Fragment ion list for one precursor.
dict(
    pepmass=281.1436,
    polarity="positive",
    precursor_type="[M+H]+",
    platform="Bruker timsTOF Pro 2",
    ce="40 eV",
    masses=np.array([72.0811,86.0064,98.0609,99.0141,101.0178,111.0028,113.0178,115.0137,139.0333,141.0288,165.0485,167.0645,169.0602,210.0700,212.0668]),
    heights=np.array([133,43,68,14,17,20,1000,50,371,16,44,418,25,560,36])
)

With [M+H]+ as the ion type, we get M = 281.1436 - 1.0073 = 280.1363.
We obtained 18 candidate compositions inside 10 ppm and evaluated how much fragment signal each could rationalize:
C13H20N4OS +1.9 ppm, 95%
C10H21FN4O2S -2.1 ppm, 46%
C12H22ClFN2O2 +3.4 ppm, 92%
C11H22FN2O3P +4.0 ppm, 95%
C10H18F2N4O3 +5.8 ppm, 60%
Parsimony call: C13H20N4OS (+1.9 ppm, RDBE 6) beats C11H22FN2O3P, which covers the fragments equally but needs more heteroatom kinds.
Product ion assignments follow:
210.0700 C9H12N3OS+, loss of C4H9N
167.0645 C8H11N2S+, loss of C5H10N2O
165.0485 C8H9N2S+, loss of C5H12N2O
139.0333 C6H7N2S+, loss of C7H14N2O
113.0178 C4H5N2S+, loss of C9H16N2O
98.0609 C5H8NO+, loss of C8H13N3S
86.0064 C3H4NS+, loss of C10H17N3O
72.0811 C4H10N+, loss of C9H11N3OS
Solution: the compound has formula C13H20N4OS and SMILES CN(C(=O)NC1CCN(c2nccs2)CC1)C1CC1.
